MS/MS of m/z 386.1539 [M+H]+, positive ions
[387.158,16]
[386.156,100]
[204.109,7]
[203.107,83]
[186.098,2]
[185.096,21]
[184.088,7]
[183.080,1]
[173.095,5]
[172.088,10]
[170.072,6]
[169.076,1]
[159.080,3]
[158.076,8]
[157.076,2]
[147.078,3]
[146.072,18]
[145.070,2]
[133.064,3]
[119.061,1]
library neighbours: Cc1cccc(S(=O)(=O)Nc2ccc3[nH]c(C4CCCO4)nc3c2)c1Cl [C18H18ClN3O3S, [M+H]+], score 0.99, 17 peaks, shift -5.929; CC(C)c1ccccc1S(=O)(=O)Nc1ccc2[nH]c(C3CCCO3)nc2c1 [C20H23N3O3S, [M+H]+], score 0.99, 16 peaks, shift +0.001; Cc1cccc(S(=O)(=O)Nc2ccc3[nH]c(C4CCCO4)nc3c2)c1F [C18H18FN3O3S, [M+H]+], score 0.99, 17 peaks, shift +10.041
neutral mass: 385.1460
candidate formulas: C13H29ClN5O2PS (-0.5 ppm), C17H24FN3O4S (-1.4 ppm), C20H23N3O3S (+1.6 ppm), C17H21F6NO2 (-2.7 ppm), C17H19N7O4 (-8.4 ppm); 103 CHNOPSFCl formulas within 10 ppm
formula: C20H23N3O3S
smiles: c12ccc(NS(=O)(=O)c3c(C)cc(C)cc3C)cc1nc(C1CCCO1)[nH]2
instrument: Bruker timsTOF Pro 2
collision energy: stepped 20/40/60 eV
ccs: 200.3
